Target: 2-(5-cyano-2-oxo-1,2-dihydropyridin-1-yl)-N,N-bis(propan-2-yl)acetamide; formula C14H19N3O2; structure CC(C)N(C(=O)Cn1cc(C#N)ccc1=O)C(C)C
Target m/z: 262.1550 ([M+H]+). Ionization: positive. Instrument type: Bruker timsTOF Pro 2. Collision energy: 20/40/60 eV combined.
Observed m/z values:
78.0347|16 / 102.1283|15 / 103.0298|14 / 105.0454|100 / 133.0401|55 / 161.0349|100
